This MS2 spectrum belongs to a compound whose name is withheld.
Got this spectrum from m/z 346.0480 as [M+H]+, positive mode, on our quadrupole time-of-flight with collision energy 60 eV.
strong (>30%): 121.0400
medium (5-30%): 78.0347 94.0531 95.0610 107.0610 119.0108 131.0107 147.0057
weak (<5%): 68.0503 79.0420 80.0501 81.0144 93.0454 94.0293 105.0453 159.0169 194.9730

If [M+H]+ is correct, the neutral compound is 346.0480 - 1.0073 = 345.0407 Da.
There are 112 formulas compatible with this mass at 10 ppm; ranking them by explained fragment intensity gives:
C12H9F2N3O7 -0.4 ppm, 100%
C13H10F3N3O3S +3.6 ppm, 100%
C9H10F3N3O8 -3.7 ppm, 100%
Coverage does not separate C13H10F3N3O3S from C12H9F2N3O7; the formula is C13H10F3N3O3S (+3.6 ppm, RDBE 9).
Product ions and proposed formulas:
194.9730 C6H2F3O2S+, loss of C7H9N3O
131.0107 C6H2F3+, loss of C7H9N3O3S
121.0400 C6H5N2O+, loss of C7H6F3NO2S
79.0420 C5H5N+, loss of C8H6F3N2O3S
Result: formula C13H10F3N3O3S, SMILES O=C(CNS(=O)(=O)c1cc(F)c(F)cc1F)Nc1cccnc1
